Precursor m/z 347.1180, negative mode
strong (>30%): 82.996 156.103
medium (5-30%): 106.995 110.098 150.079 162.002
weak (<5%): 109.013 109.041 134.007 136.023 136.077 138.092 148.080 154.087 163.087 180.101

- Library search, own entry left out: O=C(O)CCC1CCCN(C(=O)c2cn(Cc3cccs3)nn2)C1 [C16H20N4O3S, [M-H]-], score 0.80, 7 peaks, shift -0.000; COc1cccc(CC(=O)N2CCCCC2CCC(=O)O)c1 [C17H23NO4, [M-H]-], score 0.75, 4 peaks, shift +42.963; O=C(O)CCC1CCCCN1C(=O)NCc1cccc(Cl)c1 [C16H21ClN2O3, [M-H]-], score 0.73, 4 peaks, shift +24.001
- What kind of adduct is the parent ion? [M-H]-
- MolecularFormula: C16H20N4O3S
- Substructures: carboxylic acid, amide, piperidine, thiophene
- Which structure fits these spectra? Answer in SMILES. O=C(O)CCC1CCCCN1C(=O)c1cn(Cc2cccs2)nn1
- MS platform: Bruker timsTOF Pro 2
- Energy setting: 40 eV
- Collision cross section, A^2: 191.2
